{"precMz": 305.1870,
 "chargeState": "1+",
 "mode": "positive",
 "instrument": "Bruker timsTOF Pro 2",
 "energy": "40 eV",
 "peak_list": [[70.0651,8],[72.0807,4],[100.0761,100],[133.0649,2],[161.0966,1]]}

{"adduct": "[M+H]+", "formula": "C17H24N2O3", "precursor_ion": "C17H25N2O3+", "fragments": "100.0761 C5H10NO+; 72.0807 C4H10N+; 70.0651 C4H8N+", "name": "N-{[1-(3-methoxyphenyl)cyclopropyl]methyl}-4-methylmorpholine-3-carboxamide", "smiles": "COc1cccc(C2(CNC(=O)C3COCCN3C)CC2)c1"}
